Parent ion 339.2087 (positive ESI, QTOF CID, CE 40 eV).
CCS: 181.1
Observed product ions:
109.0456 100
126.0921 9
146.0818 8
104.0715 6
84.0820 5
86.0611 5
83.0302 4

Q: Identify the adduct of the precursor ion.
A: [M+H]+
Q: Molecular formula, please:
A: C18H27FN2O3
Q: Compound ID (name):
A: 2-({4-[(4-fluorophenyl)methyl]-6,6-dimethylmorpholin-2-yl}methoxy)-N,N-dimethylacetamide
Q: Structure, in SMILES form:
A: c1cc(F)ccc1CN1CC(COCC(=O)N(C)C)OC(C)(C)C1
